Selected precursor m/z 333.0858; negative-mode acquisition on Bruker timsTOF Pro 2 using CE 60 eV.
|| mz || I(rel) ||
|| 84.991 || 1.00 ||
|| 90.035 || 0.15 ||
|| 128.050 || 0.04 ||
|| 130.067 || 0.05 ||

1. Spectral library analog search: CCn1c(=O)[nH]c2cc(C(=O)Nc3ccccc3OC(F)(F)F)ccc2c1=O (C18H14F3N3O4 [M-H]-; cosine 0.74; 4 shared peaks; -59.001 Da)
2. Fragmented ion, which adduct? [M-H]-
3. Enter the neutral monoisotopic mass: 334.0929
4. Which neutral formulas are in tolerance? C17H13F3N2O2 (+0.5 ppm), C13H22Cl2F2O3 (+5.0 ppm), C14H14N4O6 (+5.2 ppm); 92 CHNOPSFCl formulas within 10 ppm
5. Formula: C17H13F3N2O2
6. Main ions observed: 128.050 C9H6N-, 90.035 C6H4N-, 84.991 CF3O-
7. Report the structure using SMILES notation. O=C(Cc1c[nH]c2ccccc12)Nc1ccccc1OC(F)(F)F
